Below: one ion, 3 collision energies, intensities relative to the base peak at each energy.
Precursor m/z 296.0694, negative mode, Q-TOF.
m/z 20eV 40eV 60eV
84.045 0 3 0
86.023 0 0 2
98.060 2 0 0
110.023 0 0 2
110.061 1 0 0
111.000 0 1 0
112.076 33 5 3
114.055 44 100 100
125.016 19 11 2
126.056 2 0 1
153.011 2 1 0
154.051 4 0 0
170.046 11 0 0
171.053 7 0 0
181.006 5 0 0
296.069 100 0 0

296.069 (C14H15ClNO4-) rules the low-energy spectrum, and 114.055 (C5H8NO2-) rules the high-energy one.
Q: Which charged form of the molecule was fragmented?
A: [M-H]-
Q: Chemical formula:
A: C14H16ClNO4
Q: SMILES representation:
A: O=C(O)C1CCCN1C(=O)COCc1ccccc1Cl
Q: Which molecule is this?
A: (2R)-1-{2-[(2-chlorophenyl)methoxy]acetyl}pyrrolidine-2-carboxylic acid
